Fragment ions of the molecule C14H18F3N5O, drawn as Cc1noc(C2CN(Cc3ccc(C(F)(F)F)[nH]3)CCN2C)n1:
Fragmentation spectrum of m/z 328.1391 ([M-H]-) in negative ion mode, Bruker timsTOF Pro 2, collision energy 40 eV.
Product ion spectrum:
mz 123.0429, h 10
mz 128.0378, h 2
mz 140.0188, h 3
mz 147.0300, h 100
mz 149.0514, h 11, assignment C8H6FN2-
mz 159.0182, h 15, assignment C6H2F3N2-
mz 160.0385, h 7, assignment C7H5F3N-
mz 175.0507, h 2, assignment C7H6F3N2-
mz 187.0493, h 13, assignment C8H6F3N2-
mz 189.0635, h 6, assignment C8H8F3N2-
mz 204.0940, h 9, assignment C11H11FN3-
mz 244.1066, h 26, assignment C11H13F3N3-
CCS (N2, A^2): 176.8
